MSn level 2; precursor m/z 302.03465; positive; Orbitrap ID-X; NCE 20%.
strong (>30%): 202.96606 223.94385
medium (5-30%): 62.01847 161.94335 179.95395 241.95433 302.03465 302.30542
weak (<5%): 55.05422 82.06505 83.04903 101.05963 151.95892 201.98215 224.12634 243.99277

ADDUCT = [M+H]+
NEUTRAL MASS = 301.0272
CANDIDATE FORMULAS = C13H13Cl2NO3 (+0.4 ppm), C10HF2N9O (+0.5 ppm), C7H10F3N5OS2 (-1.7 ppm), C6H13Cl2N7OS (-1.9 ppm), C8H12FNO8S (+2.0 ppm); 30 CHNOPSFCl formulas within 5 ppm
FORMULA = C13H13Cl2NO3
SMILES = COc1cc(Cl)c(Cl)cc1C(=O)N1C2COCC1C2
